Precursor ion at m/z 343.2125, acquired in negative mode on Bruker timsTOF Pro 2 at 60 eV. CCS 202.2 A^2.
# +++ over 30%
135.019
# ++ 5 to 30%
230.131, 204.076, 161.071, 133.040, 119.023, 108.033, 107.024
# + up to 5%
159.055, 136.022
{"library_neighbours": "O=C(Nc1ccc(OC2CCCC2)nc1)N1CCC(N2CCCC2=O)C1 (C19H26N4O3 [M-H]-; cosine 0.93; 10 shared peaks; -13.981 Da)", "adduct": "[M-H]-", "formula": "C19H28N4O2", "precursor_ion": "C19H27N4O2-", "smiles": "O=C(Nc1ccc(OC2CCCC2)nc1)N1CCC(N2CCCC2)C1", "name": "N-[6-(cyclopentyloxy)pyridin-3-yl]-[1,3'-bipyrrolidine]-1'-carboxamide"}
